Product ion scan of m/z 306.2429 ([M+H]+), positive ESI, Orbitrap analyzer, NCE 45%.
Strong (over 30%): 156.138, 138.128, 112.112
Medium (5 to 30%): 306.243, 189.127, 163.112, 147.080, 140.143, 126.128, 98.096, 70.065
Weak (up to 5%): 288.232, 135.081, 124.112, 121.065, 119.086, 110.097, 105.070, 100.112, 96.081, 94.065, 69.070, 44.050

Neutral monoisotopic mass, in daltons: 305.2355
What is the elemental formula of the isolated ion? C19H32NO2+
Assign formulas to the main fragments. 189.127 C13H17O+, 163.112 C11H15O+, 156.138 C9H18NO+, 147.080 C10H11O+, 138.128 C9H16N+, 112.112 C7H14N+, 98.096 C6H12N+, 70.065 C4H8N+
Assignment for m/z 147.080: C10H11O+
Loss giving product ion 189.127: C6H15NO
Best-fit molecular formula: C19H31NO2
Number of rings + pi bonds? 5
Contained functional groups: alcohol; tertiary amine; benzene ring; piperidine
Give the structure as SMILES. Cc1ccc(C(C)C)c(OCC(O)CN2CCC(C)CC2)c1
